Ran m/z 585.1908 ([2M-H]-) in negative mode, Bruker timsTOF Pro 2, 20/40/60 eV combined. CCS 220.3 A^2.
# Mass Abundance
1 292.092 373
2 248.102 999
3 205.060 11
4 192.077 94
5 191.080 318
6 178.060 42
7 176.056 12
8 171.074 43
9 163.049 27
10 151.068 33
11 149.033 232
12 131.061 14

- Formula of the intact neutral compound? C11H14F3N3O3
- Molecular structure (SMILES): n1c(C(F)(F)F)c(CN(C)C(=O)C(C)C(=O)O)cn1C
- State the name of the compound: 2-methyl-2-[methyl({[1-methyl-3-(trifluoromethyl)-1H-pyrazol-4-yl]methyl})carbamoyl]acetic acid
